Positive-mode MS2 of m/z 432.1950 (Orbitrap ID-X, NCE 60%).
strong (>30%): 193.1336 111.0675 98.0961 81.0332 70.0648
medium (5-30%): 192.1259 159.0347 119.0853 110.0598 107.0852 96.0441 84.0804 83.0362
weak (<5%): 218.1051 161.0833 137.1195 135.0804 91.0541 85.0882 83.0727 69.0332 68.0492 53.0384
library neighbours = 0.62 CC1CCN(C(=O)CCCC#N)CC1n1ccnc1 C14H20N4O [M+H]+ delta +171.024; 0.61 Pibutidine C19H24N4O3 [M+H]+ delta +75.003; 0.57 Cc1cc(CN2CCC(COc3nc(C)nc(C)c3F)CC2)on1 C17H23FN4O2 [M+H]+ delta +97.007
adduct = [M+H]+
neutral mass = 431.1879
candidate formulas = C22H29N3O4S (-0.4 ppm), C21H27FN5O2P (-2.1 ppm), C12H30N7O8P (-3.8 ppm), C19H36ClF2NOS2 (-4.1 ppm); 70 CHNOPSFCl formulas within 5 ppm
formula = C22H29N3O4S
fragments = 193.1336 C11H17N2O+; 98.0961 C6H12N+; 81.0332 C5H5O+
diagnostic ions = 84.0804 = tetrahydropyridinium (piperidine type)
rdbe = 10
class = Organic oxygen compounds > Organooxygen compounds > Ethers
name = lafutidine
smiles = C1CCCCN1Cc1ccnc(OCC=CCNC(=O)C[S+]([O-])Cc2ccco2)c1
